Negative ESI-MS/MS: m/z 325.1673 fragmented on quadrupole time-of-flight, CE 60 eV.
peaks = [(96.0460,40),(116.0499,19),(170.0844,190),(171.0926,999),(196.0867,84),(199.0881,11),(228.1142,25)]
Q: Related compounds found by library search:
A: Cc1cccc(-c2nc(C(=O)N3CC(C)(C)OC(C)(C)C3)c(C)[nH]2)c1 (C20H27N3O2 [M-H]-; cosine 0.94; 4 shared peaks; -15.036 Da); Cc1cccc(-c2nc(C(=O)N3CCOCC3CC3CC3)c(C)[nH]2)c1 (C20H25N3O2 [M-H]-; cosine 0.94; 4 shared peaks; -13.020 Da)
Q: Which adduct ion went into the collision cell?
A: [M-H]-
Q: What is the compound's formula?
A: C18H22N4O2
Q: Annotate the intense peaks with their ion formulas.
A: 196.0867 C12H10N3-, 171.0926 C11H11N2-, 170.0844 C11H10N2-, 96.0460 C5H6NO-
Q: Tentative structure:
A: Cc1cccc(-c2nc(C(=O)N3CC(=O)N(C)C(C)C3)c(C)[nH]2)c1
